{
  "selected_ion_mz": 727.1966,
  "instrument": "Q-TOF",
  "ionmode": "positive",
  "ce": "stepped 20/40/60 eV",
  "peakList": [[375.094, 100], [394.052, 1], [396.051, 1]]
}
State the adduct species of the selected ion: [2M+Na]+. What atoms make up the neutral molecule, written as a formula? C17H15F3N2O3. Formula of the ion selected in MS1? C34H30F6N4NaO6+.
